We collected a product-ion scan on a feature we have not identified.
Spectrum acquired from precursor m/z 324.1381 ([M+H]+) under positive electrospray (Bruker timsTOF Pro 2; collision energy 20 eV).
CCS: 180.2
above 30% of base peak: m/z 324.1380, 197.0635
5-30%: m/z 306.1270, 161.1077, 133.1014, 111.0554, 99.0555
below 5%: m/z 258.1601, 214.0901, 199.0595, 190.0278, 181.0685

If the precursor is [M+H]+, then M = 324.1381 - 1.0073 = 323.1308 Da.
Of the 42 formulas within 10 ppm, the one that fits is C15H21N3O3S (+1.4 ppm, RDBE 7).
Observed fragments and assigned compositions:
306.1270 C15H20N3O2S+, loss of water (H2O)
197.0635 C10H13O2S+, loss of C5H9N3O
133.1014 C10H13+, loss of C5H9N3O3S
111.0554 C5H7N2O+, loss of C10H15NO2S
99.0555 C4H7N2O+, loss of C11H15NO2S
Output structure Cc1noc(CCNS(=O)(=O)c2ccc(C(C)(C)C)cc2)n1, formula C15H21N3O3S.
